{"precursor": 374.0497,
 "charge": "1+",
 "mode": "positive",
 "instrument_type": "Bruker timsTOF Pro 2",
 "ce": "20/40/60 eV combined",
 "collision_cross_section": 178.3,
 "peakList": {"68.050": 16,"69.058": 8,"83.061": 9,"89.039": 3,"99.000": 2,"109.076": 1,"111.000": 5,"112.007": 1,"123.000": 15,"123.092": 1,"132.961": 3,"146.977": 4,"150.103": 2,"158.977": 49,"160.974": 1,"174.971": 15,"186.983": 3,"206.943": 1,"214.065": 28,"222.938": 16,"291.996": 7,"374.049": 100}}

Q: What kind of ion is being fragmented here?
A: [M+H]+
Q: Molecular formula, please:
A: C15H17Cl2N3O2S
Q: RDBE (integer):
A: 8
Q: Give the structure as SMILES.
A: Cc1cnn(C2CCN(S(=O)(=O)c3c(Cl)ccc(C)c3Cl)C2)c1
